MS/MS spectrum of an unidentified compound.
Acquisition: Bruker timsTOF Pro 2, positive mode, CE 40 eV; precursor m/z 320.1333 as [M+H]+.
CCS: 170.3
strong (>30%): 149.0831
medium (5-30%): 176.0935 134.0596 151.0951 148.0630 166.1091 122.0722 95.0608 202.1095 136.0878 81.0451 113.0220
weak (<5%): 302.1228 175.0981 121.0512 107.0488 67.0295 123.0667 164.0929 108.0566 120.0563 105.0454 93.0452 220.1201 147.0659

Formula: C12H16F3N5O2
Smiles: CCc1nn(C)c2[nH]nc(NC(=O)CCOCC(F)(F)F)c12
